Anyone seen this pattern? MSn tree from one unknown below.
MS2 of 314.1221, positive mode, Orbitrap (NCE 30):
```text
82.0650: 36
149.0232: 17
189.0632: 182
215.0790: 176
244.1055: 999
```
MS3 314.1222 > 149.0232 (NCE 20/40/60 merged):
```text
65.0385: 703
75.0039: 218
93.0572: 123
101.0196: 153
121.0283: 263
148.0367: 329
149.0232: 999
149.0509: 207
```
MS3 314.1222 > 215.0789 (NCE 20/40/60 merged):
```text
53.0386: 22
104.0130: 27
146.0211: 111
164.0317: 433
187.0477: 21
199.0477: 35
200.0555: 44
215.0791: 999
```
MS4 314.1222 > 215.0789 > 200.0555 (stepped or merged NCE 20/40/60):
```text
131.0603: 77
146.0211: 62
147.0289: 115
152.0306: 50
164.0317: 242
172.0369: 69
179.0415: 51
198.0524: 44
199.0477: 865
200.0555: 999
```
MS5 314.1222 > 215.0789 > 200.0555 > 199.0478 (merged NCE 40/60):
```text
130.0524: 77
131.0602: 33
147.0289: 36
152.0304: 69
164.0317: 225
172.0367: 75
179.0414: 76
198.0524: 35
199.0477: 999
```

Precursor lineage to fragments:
C13H15F3N5O+ -(C3H5N3O)-> C10H10F3N2+ -(CH3)-> C9H7F3N2+ -(H)-> C9H6F3N2+
1. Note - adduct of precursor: [M+H]+
2. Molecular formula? C13H14F3N5O
3. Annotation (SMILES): FC(F)(F)c1ccc(N2CCN(Cc3nnco3)CC2)nc1
